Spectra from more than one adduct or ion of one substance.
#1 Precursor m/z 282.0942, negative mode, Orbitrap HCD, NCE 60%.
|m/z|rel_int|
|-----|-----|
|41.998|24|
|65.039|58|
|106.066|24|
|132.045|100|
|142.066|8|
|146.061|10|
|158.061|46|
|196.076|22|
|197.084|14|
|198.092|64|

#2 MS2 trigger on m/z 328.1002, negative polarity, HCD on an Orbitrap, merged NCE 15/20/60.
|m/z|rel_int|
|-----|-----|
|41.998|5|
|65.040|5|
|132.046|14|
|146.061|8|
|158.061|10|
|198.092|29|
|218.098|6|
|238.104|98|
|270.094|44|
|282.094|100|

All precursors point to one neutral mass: 283.1015 from 282.0942 as [M-H]-; 283.1020 from 328.1002 as [M+HCOO]-.
MolecularFormula: C14H15F2NO3. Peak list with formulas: from the [M+HCOO]- precursor, 282.094 C14H14F2NO3-; 270.094 C13H14F2NO3-; 238.104 C13H14F2NO-; 198.092 C13H12NO-; 132.046 C8H6NO-. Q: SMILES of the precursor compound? CC(F)(F)C1(C(=O)Nc2cccc(CC(=O)O)c2)CC1.
